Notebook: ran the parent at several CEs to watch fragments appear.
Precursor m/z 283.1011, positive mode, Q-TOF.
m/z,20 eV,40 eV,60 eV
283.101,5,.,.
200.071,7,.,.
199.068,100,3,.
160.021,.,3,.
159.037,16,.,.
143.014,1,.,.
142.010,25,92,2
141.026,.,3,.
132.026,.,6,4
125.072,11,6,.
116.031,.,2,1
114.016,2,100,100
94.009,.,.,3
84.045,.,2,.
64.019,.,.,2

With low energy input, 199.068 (C9H9F2N2O+) is the prominent product ion; with high energy input, 114.016 (C5H2F2N+) is.
So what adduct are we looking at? [M+H]+. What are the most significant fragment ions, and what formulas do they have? 199.068 C9H9F2N2O+; 159.037 C6H5F2N2O+; 142.010 C6H2F2NO+; 114.016 C5H2F2N+. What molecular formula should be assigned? C12H12F2N4O2. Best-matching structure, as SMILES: Cc1noc(C(C)(C)NC(=O)c2ncc(F)cc2F)n1.
